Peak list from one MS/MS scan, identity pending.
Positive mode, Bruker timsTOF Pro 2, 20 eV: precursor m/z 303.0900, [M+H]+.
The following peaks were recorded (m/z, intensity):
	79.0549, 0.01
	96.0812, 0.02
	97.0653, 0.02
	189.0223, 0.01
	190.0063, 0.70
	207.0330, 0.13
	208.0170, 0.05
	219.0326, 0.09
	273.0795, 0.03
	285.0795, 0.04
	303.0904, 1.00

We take [M+H]+, so the intact neutral weighs 303.0900 - 1.0073 = 302.0827 Da.
For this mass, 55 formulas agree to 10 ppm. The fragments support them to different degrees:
C11H12F2N4O4 +0.2 ppm, 100%
C7H17ClFN6O2P +1.3 ppm, 100%
C16H15ClN2O2 +1.7 ppm, 100%
C15H15N2O3P +2.3 ppm, 100%
C14H11FN4O3 +4.0 ppm, 100%
C16H15ClN2O2 or C11H12F2N4O4? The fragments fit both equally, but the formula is C16H15ClN2O2 (+1.7 ppm, RDBE 10).
Here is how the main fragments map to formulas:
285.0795 C16H14ClN2O+, loss of water (H2O)
273.0795 C15H14ClN2O+, loss of formaldehyde (CH2O)
219.0326 C11H8ClN2O+, loss of C5H8O
207.0330 C10H8ClN2O+, loss of C6H8O
190.0063 C10H5ClNO+, loss of C6H11NO
Suggested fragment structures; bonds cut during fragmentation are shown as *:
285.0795 *CC1C2CN(C(=O)c3cc(Cl)cc4cccnc34)CC12
273.0795 *C1C2CN(C(=O)c3cc(Cl)cc4cccnc34)CC12
207.0330 *N(*)C(=O)c1cc(Cl)cc2cccnc12
190.0063 *C(=O)c1cc(Cl)cc2cccnc12
The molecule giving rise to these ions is O=C(c1cc(Cl)cc2cccnc12)N1CC2C(CO)C2C1 (C16H15ClN2O2).
